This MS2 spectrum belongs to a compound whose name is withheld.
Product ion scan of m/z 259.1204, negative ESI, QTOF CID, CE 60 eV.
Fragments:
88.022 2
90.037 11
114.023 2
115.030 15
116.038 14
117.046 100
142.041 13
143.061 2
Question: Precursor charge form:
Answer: [M-H]-
Question: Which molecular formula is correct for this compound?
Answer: C13H16N4O2
Question: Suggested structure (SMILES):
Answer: O=C(NCC)C(C)NC(=O)c1cccc2cn[nH]c12
Question: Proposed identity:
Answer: N-ethyl-2-[(1H-indazol-7-yl)formamido]propanamide
